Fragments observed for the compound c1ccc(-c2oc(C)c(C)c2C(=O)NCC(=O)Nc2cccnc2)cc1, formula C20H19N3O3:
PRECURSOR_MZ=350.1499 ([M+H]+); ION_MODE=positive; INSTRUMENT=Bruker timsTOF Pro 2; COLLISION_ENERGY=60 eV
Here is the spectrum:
105.0340=100
77.0393=31
199.0760=27
143.0860=19
128.0625=16
171.0809=10
95.0610=5
127.0549=4
107.0611=3
CCS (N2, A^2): 192.0
